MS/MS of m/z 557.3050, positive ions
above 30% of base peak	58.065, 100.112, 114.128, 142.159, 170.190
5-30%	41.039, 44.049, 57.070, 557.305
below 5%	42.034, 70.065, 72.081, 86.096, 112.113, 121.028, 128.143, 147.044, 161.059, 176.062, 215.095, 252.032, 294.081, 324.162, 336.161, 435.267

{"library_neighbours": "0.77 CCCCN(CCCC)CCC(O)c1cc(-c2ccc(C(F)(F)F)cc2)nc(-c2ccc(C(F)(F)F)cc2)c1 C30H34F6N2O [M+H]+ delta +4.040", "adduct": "[M+H]+", "formula": "C31H44N2O5S", "class": "Carbonyl compounds", "smiles": "CCCCc1oc2ccc(NS(C)(=O)=O)cc2c1C(=O)c1ccc(OCCCN(CCCC)CCCC)cc1", "name": "Dronedarone", "instrument": "Orbitrap ID-X, MSn scans merged into one pseudo-MS2", "collision_energy": "NCE 20/40/45/60 merged"}
